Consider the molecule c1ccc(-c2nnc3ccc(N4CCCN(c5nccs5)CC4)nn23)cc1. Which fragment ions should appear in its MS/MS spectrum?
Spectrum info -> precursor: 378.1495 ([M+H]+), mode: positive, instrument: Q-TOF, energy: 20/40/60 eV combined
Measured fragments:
"MZ","Int.","Ion"
"113.017","14","C4H5N2S+"
"121.077","5",""
"127.033","7","C5H7N2S+"
"139.033","6","C6H7N2S+"
"141.049","8","C6H9N2S+"
"167.064","5","C8H11N2S+"
"197.083","12","C11H9N4+"
"224.093","10","C12H10N5+"
"238.109","4","C13H12N5+"
"250.109","6","C14H12N5+"
"252.124","8","C14H14N5+"
"378.150","100","C19H20N7S+"
Collision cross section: 180.1
